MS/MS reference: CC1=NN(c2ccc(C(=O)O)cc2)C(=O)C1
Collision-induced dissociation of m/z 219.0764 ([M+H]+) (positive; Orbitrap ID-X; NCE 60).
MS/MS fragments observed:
# high [30-100%]
42.0337 [C2H4N+] / 44.0493 [C2H6N+] / 54.0336 [C3H4N+] / 65.0383 / 79.0539 [C6H7+] / 92.0492 [C6H6N+] / 95.0489 [C6H7O+] / 145.0760 [C9H9N2+]
